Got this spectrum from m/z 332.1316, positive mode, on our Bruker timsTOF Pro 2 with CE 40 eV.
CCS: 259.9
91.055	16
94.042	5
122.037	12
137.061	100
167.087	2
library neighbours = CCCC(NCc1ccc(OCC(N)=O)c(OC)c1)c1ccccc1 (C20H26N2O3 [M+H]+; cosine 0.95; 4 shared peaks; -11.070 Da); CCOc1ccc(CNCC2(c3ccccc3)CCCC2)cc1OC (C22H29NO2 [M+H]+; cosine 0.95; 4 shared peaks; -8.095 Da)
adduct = [M+H]+
candidate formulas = C18H21NO3S (+0.3 ppm), C11H21N7OS2 (-1.7 ppm), C15H23Cl2N3O (+7.6 ppm), C16H20F3NOS (+7.7 ppm); 54 CHNOPSFCl formulas within 10 ppm
formula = C18H21NO3S
fragments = 137.061 C8H9O2+; 122.037 C7H6O2+; 94.042 C6H6O+; 91.055 C7H7+
diagnostic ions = 91.055 = benzyl/tropylium
name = 2-(benzylsulfanyl)-N-[(4-hydroxy-3-methoxyphenyl)methyl]propanamide
smiles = c1(O)ccc(CNC(=O)C(C)SCc2ccccc2)cc1OC
